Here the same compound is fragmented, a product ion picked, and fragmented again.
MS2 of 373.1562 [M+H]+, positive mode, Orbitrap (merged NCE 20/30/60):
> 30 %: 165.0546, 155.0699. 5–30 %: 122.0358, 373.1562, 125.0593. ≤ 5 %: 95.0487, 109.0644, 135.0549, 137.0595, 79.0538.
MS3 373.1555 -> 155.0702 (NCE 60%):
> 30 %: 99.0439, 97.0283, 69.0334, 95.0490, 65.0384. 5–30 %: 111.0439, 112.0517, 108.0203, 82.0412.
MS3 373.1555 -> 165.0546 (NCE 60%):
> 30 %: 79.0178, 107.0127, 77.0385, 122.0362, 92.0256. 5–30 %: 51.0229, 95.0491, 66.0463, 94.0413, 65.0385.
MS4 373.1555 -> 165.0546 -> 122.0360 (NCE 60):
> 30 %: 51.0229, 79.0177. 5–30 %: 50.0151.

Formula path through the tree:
C20H22FN2O4+ -(C11H13FN2O)-> C9H9O3+ -(C2H3O)-> C7H6O2+
Question: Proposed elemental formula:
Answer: C20H21FN2O4
Question: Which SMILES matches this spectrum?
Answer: COc1cc(OC)cc(C(=O)NCC2CC(=O)N(c3ccc(F)cc3)C2)c1
